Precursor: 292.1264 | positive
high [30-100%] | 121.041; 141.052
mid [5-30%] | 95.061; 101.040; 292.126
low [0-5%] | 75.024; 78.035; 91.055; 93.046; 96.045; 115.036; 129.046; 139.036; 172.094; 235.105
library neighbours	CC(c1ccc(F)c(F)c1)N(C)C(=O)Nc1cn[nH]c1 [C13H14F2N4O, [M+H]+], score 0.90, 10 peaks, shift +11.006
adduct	[M+H]+
formula	C15H15F2N3O
fragments	172.094 C9H12F2N+; 141.052 C8H7F2+; 121.041 C6H5N2O+
rdbe	9
smiles	CC(c1ccc(F)c(F)c1)N(C)C(=O)Nc1ccncc1
instrument	Bruker timsTOF Pro 2
collision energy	stepped 20/40/60 eV
ccs	167.8
